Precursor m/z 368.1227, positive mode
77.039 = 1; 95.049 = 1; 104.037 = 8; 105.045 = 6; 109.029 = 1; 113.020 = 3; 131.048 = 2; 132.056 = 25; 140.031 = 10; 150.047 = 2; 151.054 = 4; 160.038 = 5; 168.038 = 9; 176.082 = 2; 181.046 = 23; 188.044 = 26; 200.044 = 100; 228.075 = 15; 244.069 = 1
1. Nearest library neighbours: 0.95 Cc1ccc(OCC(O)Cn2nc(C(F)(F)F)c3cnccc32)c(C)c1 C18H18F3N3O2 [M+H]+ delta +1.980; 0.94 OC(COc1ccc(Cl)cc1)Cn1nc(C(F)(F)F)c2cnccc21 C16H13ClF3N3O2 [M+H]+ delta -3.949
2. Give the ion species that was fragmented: [M+H]+
3. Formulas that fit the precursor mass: C17H16F3N3O3 (+2.9 ppm), C14H20F3N3O3S (-6.3 ppm), C12H19F2N5O4S (+7.7 ppm); 103 CHNOPSFCl formulas within 10 ppm
4. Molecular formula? C17H16F3N3O3
5. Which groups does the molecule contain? alcohol; methoxy; benzene ring; pyridine; pyrazole; trifluoromethyl
6. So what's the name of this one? 1-(4-methoxyphenoxy)-3-[3-(trifluoromethyl)-1H-pyrazolo[4,3-c]pyridin-1-yl]propan-2-ol
7. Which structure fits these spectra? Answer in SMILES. COc1ccc(OCC(O)Cn2nc(C(F)(F)F)c3cnccc32)cc1
8. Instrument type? Bruker timsTOF Pro 2
9. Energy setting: 60 eV
10. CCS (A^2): 184.0
